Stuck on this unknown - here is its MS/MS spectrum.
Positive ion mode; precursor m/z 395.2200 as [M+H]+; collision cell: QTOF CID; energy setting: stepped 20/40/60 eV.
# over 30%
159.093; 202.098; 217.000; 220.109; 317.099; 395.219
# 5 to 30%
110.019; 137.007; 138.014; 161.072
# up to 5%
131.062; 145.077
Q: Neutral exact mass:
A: 394.2117
Q: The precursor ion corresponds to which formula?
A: C21H27N6O2+
Q: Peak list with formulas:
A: 220.109 C11H14N3O2+, 202.098 C11H12N3O+, 161.072 C9H9N2O+, 159.093 C10H11N2+, 145.077 C9H9N2+
Q: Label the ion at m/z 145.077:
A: C9H9N2+
Q: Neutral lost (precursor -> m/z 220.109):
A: C10H13N3
Q: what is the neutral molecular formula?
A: C21H26N6O2
Q: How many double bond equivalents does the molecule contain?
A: 12
Q: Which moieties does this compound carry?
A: amide, benzene ring, imidazole, pyrazole
Q: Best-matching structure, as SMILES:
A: CC(=O)NCC1CCn2ncc(C(=O)NCCc3nc4ccccc4n3C)c2C1
